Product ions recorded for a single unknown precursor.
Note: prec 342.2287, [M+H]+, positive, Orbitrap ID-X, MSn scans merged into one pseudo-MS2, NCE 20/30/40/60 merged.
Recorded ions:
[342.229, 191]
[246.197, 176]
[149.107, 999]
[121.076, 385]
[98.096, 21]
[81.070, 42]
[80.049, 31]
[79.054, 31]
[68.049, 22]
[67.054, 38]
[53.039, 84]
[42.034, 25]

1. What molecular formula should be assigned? C19H27N5O
2. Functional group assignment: tertiary amine; piperidine; pyrazole
3. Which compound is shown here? 2-methyl-3-({4-[(pyrazin-2-yloxy)methyl]piperidin-1-yl}methyl)-4,5,6,7-tetrahydro-2H-indazole
4. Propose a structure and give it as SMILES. Cn1nc2c(c1CN1CCC(COc3cnccn3)CC1)CCCC2
